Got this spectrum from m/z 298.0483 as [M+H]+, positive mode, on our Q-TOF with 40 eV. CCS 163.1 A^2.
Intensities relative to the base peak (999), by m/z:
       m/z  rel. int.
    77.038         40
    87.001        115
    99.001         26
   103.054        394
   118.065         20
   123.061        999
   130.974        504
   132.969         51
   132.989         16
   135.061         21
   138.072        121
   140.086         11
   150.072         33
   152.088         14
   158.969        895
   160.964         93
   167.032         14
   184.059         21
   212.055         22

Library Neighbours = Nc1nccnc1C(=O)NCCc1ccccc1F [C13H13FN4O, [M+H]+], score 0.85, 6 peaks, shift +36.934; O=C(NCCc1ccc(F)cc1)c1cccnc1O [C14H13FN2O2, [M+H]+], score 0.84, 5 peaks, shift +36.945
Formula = C12H12FN3OS2
Rdbe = 8
Smiles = O=C(CSc1nncs1)NCCc1ccccc1F
